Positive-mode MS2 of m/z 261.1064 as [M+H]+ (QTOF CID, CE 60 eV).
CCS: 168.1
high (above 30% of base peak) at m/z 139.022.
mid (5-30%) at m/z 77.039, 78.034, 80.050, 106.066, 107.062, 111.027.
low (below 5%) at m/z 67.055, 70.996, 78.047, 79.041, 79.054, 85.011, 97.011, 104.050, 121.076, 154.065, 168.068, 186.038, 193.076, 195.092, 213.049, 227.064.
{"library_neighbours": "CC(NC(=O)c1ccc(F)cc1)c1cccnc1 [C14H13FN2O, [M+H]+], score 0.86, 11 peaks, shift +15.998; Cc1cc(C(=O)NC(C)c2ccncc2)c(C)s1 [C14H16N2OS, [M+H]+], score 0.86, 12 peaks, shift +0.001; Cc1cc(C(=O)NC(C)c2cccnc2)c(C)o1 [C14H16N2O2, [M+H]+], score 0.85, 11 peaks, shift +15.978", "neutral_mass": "260.0983", "formula": "C14H16N2OS", "fragments": "139.022 C7H7OS+; 111.027 C6H7S+; 107.062 C6H7N2+; 106.066 C7H8N+; 80.050 C5H6N+; 79.041 C5H5N+; 78.034 C5H4N+; 77.039 C6H5+", "rdbe": "8", "smiles": "Cc1cc(C(=O)NC(C)c2cccnc2)sc1C"}
